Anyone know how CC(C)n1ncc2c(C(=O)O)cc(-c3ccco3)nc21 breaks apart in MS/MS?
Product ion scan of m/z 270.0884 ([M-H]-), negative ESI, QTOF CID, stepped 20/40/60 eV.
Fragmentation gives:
# Major (30-100%)
226.0990 [C13H12N3O-]
# Moderate (5-30%)
183.0451, 184.0608
# Minor (0-5%)
171.0918
CCS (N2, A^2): 168.4
